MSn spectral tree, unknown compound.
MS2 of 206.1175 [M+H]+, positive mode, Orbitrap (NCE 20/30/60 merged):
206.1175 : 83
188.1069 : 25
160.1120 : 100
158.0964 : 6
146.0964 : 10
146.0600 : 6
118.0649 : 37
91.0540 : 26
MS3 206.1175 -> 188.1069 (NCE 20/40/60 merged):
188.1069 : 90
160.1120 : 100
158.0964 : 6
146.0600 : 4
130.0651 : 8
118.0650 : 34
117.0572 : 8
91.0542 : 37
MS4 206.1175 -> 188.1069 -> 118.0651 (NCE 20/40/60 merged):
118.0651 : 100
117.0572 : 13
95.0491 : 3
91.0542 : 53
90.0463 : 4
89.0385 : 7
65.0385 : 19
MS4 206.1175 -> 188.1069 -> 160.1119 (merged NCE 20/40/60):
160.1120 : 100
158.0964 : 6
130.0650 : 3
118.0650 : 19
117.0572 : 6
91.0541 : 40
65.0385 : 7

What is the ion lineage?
C12H16NO2+ -(H2O)-> C12H14NO+ -(C4H6O)-> C8H8N+
C12H16NO2+ -(H2O)-> C12H14NO+ -(CO)-> C11H14N+
- What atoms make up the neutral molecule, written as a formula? C12H15NO2
- What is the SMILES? O=C(O)Cc1ccccc1N1CCCC1
